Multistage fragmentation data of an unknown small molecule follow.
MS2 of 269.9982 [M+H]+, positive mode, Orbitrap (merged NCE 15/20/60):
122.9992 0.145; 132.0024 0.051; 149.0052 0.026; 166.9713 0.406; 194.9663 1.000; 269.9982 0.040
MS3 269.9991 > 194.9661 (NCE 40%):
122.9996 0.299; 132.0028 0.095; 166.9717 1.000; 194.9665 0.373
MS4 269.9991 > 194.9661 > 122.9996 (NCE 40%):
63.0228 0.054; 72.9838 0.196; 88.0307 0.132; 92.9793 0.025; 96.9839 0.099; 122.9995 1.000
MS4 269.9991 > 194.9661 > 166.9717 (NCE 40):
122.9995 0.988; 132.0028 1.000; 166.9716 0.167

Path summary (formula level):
C11H9ClNO3S+ -(C2H5NO2)-> C9H4ClOS+ -(CO)-> C8H4ClS+
FORMULA: C11H8ClNO3S
SMILES: O=C(O)CNC(=O)c1sc2ccccc2c1Cl
